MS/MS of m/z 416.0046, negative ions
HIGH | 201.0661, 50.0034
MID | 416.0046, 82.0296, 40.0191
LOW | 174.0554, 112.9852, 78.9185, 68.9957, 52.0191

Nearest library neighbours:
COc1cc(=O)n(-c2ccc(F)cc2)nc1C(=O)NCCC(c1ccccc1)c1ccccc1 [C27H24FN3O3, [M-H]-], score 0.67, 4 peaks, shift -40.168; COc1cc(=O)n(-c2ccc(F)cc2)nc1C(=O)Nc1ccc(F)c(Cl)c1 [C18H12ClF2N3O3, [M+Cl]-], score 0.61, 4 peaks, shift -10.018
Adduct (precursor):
[M-H]-
Which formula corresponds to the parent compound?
C18H13BrFN3O3
Composition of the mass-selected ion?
C18H12BrFN3O3-
Anyone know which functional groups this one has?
amide, methoxy, benzene ring, aryl fluoride, aryl bromide
What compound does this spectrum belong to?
N-(4-bromo-2-fluorophenyl)-4-methoxy-6-oxo-1-phenyl-1,6-dihydropyridazine-3-carboxamide
In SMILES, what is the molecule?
COc1cc(=O)n(-c2ccccc2)nc1C(=O)Nc1ccc(Br)cc1F
Instrument:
Orbitrap ID-X, MSn scans merged into one pseudo-MS2
Energy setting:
NCE 20/30/40/60 merged
